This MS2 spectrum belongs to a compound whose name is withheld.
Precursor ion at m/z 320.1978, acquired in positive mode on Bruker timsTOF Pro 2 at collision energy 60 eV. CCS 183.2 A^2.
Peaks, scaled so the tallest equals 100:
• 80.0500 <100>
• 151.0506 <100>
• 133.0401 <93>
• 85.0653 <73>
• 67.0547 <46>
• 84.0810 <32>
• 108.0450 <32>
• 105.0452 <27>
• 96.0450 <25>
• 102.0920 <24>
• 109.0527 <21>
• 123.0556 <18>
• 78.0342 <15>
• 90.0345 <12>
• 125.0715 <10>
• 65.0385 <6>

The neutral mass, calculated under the [M+H]+ assumption, is 320.1978 - 1.0073 = 319.1905 Da.
Got 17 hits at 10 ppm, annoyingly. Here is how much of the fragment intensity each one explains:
C10H25N9OS +0.8 ppm, 79%
C17H25N3O3 +2.9 ppm, 100%
C12H26ClN7O +5.6 ppm, 69%
Fragment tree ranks C17H25N3O3 first (+2.9 ppm, RDBE 7).
Assigned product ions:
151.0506 C7H7N2O2+, loss of C10H19NO
133.0401 C7H5N2O+, loss of C10H21NO2
108.0450 C6H6NO+, loss of C11H20N2O2
85.0653 C5H9O+, loss of C12H17N3O2
84.0810 C5H10N+, loss of C12H16N2O3
80.0500 C5H6N+, loss of C12H20N2O3
67.0547 C5H7+, loss of C12H19N3O3
Portions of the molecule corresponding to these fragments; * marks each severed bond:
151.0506 *Oc1cc(CNC(*)=O)ccn1
133.0401 *C(=O)NCc1ccnc(*)c1
108.0450 *Cc1ccnc(O*)c1
80.0500 *c1ccnc(*)c1
Identified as O=C(NCc1ccnc(OC2CCCC2)c1)NCC1CCCO1 (molecular formula C17H25N3O3).
